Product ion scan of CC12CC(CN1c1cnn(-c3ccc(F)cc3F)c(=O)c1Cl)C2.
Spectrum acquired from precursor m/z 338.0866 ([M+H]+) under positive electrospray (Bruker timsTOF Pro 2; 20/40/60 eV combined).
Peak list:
338.087 <100> [C16H15ClF2N3O+]
258.024 <26> [C10H7ClF2N3O+]
140.031 <10>
128.986 <5> [C4H2ClN2O+]
81.070 <22> [C6H9+]
79.054 <17> [C6H7+]
